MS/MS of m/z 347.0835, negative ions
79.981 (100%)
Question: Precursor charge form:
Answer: [M+Cl]-
Question: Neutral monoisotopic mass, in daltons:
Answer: 312.1144
Question: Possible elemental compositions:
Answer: C14H20N2O4S (-0.9 ppm), C14H18ClFN4O (-3.9 ppm), C15H21O5P (+4.6 ppm); 25 CHNOPSFCl formulas within 5 ppm
Question: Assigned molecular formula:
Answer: C14H20N2O4S
Question: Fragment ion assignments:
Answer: 79.981 H2NO2S-
Question: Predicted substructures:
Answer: amide, sulfonamide, benzene ring
Question: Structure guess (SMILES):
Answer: Cc1cc(S(N)(=O)=O)cc(C(=O)NCC2CCCO2)c1C
Question: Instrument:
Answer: Orbitrap ID-X
Question: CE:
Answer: 60% (normalized)
